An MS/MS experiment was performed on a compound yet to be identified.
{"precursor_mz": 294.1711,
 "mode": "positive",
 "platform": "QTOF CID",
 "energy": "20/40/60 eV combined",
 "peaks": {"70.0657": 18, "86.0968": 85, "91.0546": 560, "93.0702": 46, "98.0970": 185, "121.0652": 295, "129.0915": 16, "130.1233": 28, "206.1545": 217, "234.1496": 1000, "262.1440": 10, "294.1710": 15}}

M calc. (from [M+H]+): 294.1711 - 1.0073 = 293.1638 Da
My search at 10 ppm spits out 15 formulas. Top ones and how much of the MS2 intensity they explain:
C9H23N7O2S +1.5 ppm, 65%
C16H23NO4 +3.8 ppm, 100%
C14H20FN5O -4.7 ppm, 100%
C10H24N5O3P +7.3 ppm, 65%
C11H21F2N5O2 -8.6 ppm, 65%
Equal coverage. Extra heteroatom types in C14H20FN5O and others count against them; C16H23NO4 stands (+3.8 ppm, RDBE 6).
Annotated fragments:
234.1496 C14H20NO2+, loss of C2H4O2
206.1545 C13H20NO+, loss of C3H4O3
121.0652 C8H9O+, loss of C8H15NO3
98.0970 C6H12N+, loss of C10H12O4
91.0546 C7H7+, loss of C9H17NO4
Which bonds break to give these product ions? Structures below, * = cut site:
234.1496 *C(CC)(CC)NC(=O)COc1ccccc1C
121.0652 *COc1ccccc1C
91.0546 *c1ccccc1C
The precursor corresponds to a C16H23NO4 species with structure CCC(CC)(NC(=O)COc1ccccc1C)C(=O)OC.
